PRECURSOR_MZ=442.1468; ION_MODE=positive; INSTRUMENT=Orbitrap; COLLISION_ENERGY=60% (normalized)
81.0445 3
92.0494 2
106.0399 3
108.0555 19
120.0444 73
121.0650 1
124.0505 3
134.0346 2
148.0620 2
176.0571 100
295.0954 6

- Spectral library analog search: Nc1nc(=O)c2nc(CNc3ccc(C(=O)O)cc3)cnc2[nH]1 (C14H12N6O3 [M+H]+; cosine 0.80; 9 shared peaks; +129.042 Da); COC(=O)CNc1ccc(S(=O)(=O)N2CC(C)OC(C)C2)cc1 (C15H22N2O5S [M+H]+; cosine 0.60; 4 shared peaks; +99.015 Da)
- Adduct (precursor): [M+H]+
- Enter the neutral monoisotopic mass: 441.1397
- Which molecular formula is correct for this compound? C19H19N7O6
- Which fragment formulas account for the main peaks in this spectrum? 176.0571 C7H6N5O+; 120.0444 C7H6NO+
- Into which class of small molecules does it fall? Organic acids and derivatives > Carboxylic acids and derivatives > Amino acids, peptides, and analogues
- Pathway/superclass/class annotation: Alkaloids / Pseudoalkaloids / pteridine alkaloids
- Groups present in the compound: carboxylic acid, amide, aniline nitrogen, benzene ring, pyrimidine
- Annotated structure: c12ncc(CNc3ccc(C(=O)NC(CCC(=O)O)C(=O)O)cc3)nc1c(=O)nc(N)[nH]2
- Name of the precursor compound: 2-((4-((2-Amino-4-Oxo-1H-Pteridin-6-Yl)Methylamino)Benzoyl)Amino)Pentanedioic Acid
- Found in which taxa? Arabidopsis thaliana, Angelica sinensis, Phaseolus vulgaris and 2 more
